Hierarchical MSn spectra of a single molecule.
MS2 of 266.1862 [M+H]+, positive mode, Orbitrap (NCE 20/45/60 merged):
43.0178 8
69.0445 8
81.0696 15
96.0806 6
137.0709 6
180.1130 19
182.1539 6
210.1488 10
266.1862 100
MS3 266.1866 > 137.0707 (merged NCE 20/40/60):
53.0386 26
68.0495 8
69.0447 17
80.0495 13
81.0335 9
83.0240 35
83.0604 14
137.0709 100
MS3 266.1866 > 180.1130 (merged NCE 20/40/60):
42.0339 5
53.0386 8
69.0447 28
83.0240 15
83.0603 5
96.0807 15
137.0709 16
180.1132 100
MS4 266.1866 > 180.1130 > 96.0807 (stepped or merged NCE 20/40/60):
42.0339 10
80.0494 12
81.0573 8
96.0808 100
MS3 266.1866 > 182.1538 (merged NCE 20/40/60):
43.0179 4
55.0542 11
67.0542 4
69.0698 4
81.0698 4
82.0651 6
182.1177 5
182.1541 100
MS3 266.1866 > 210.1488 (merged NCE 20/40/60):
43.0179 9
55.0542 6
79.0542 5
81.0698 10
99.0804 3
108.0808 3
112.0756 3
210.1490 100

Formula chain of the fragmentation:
C14H24N3O2+ -(C7H15NO)-> C7H9N2O+
C14H24N3O2+ -(C5H10O)-> C9H14N3O+ -(C3H4N2O)-> C6H10N+
C14H24N3O2+ -(C3H4N2O)-> C11H20NO+
C14H24N3O2+ -(C2H4N2)-> C12H20NO2+
{"formula": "C14H23N3O2", "smiles": "Cc1noc(C2CCN(CC3CCCCO3)CC2)n1"}
